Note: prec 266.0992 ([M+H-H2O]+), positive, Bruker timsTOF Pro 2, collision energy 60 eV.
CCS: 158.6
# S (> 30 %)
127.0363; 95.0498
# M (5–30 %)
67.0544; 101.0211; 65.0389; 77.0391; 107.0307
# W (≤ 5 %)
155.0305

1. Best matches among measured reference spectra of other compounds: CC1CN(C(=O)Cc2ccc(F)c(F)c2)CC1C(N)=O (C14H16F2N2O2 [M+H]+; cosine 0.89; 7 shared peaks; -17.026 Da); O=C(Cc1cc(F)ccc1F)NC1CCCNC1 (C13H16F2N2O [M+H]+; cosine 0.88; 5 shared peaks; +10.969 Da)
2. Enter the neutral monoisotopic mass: 283.1020
3. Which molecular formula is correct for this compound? C14H15F2NO3
4. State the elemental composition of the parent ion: C14H14F2NO2+
5. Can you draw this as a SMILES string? O=C(NC1CCCC1C(=O)O)c1ccc(C(F)F)cc1
